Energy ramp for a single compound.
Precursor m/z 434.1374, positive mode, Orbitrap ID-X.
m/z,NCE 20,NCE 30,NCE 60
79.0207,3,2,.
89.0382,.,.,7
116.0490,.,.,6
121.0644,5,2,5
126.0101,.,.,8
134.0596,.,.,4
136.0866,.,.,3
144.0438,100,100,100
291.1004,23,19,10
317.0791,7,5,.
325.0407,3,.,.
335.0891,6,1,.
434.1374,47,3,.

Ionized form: [M+H]+
Major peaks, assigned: 291.1004 C14H16ClN4O+, 144.0438 C9H6NO+
Proposed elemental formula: C23H20ClN5O2
Top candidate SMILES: O=C(c1cc2ccccc2[nH]1)N1CCN(c2ccc(=O)n(-c3ccc(Cl)cc3)n2)CC1
Which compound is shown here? 2-(4-CHLOROPHENYL)-6-[4-(1H-INDOLE-2-CARBONYL)PIPERAZIN-1-YL]-2,3-DIHYDROPYRIDAZIN-3-ONE
